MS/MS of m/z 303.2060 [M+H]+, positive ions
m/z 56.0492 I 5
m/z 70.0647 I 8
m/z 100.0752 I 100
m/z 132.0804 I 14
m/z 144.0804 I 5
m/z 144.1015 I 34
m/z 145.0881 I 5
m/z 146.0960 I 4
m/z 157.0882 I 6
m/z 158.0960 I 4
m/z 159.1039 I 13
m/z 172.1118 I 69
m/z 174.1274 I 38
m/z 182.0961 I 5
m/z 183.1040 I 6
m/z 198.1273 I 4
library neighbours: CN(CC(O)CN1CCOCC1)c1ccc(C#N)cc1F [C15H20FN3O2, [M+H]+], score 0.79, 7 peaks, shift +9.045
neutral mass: 302.1994
formula: C18H26N2O2
fragments: 174.1274 C12H16N+; 172.1118 C12H14N+; 159.1039 C11H13N+; 144.1015 C7H14NO2+; 100.0752 C5H10NO+
smiles: Cc1ccc2c(c1)c(C)c(C)n2CC(O)CN1CCOCC1
instrument: Orbitrap ID-X
collision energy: NCE 60%
